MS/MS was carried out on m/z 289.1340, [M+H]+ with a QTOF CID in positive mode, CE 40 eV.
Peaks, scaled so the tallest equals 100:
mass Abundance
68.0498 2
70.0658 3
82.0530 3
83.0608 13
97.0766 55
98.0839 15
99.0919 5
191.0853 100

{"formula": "C11H20N4O3S", "name": "1-(ethanesulfonyl)-4-[(5-ethyl-1,2,4-oxadiazol-3-yl)methyl]piperazine", "smiles": "C1CN(Cc2noc(CC)n2)CCN1S(=O)(=O)CC"}
